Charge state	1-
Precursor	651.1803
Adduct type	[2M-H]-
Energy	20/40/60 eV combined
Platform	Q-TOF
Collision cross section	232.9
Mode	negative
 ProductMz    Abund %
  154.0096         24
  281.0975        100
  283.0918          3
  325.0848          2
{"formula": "C14H18N2O5S"}
